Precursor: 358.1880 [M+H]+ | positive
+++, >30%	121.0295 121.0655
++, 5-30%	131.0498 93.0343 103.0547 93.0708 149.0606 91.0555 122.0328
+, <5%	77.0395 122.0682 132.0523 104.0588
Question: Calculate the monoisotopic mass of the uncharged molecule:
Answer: 357.1801
Question: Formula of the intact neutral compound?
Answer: C18H23N5O3
Question: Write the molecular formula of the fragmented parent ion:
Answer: C18H24N5O3+
Question: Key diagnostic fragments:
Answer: 77.0395 = phenyl
Question: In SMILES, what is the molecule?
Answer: CCOc1ccccc1C(=O)N1CCCC1C(=O)NCc1nncn1C
Question: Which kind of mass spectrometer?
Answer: Bruker timsTOF Pro 2
Question: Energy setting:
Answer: 60 eV
Question: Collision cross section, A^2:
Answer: 182.0
